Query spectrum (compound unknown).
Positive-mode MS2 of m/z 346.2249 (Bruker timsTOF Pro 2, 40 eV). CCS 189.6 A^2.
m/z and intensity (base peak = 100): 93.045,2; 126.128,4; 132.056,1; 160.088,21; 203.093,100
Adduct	[M+H]+
Precursor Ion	C18H28N5O2+
Formula	C18H27N5O2
Rdbe	8
Groups	urea; pyridine; morpholine
Name	2,2,6,6-tetramethyl-N-(3-{[1,2,4]triazolo[4,3-a]pyridin-3-yl}propyl)morpholine-4-carboxamide
Smiles	n12ccccc1nnc2CCCNC(=O)N1CC(C)(C)OC(C)(C)C1
